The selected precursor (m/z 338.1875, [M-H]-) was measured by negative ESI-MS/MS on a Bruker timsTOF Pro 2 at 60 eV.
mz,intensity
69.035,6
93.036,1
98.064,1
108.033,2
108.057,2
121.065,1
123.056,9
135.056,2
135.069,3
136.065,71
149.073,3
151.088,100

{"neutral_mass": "339.1947", "candidate_formulas": "C20H25N3O2 (+0.3 ppm), C12H29N5O4S (+2.2 ppm), C14H27F2N3O4 (-6.4 ppm); 28 CHNOPSFCl formulas within 10 ppm", "formula": "C20H25N3O2", "precursor_ion": "C20H24N3O2-", "fragments": "151.088 C8H11N2O-; 136.065 C7H8N2O-; 135.069 C8H9NO-; 123.056 C6H7N2O-; 69.035 C4H5O-", "smiles": "CCc1n[nH]c(=O)c(C(=O)N(C)C2CCc3ccccc3C2)c1CC"}
